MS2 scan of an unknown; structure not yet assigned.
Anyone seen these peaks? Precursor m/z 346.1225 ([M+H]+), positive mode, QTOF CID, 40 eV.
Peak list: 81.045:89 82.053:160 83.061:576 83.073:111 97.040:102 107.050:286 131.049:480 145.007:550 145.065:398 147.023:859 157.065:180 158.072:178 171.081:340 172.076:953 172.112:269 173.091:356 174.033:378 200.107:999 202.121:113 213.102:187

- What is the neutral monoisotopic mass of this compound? 345.1147
- What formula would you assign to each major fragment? 200.107 C13H14NO+, 172.076 C11H10NO+, 145.007 C4H5N2O2S+, 131.049 C9H7O+, 83.061 C4H7N2+
- Which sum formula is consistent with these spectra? C17H19N3O3S
- What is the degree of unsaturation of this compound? 10
- Translate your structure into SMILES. Cn1cnc(S(=O)(=O)N2CCCC3(C=Cc4ccccc4O3)C2)c1
